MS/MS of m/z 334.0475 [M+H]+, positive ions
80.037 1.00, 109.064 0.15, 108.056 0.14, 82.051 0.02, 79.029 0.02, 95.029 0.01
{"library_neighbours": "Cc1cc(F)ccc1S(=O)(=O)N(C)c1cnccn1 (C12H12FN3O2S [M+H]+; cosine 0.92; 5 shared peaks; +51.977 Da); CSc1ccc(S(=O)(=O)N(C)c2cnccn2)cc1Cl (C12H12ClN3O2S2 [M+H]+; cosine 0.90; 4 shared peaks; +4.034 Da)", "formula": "C12H10F3N3O3S", "precursor_ion": "C12H11F3N3O3S+", "rdbe": "8", "smiles": "CN(c1cnccn1)S(=O)(=O)c1cccc(OC(F)(F)F)c1", "instrument": "Bruker timsTOF Pro 2", "collision_energy": "60 eV", "ccs": "167.8"}
